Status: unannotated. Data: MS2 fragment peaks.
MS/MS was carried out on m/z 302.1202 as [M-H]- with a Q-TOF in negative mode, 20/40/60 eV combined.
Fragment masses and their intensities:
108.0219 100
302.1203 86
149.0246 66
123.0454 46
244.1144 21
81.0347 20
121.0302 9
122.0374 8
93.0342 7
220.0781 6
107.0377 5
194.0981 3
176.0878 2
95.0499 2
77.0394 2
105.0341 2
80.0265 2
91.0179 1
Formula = C17H18FNO3
Smiles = O(CC(=O)NCCCc1cccc(F)c1)c1ccccc1O
